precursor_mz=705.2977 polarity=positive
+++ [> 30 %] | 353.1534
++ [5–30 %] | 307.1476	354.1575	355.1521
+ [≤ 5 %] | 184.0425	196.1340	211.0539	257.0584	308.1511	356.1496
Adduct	[2M+H]+
Neutral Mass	352.1457
Formula	C17H24N2O4S
Fragments	307.1476 C16H23N2O2S+
Groups	carboxylic acid, tertiary amine, sulfonamide, benzene ring, pyrrolidine
Smiles	O=C(O)C1CC2CCCCC2N1CCNS(=O)(=O)c1ccccc1
Instrument	Bruker timsTOF Pro 2
Collision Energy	stepped 20/40/60 eV
Ccs	251.4
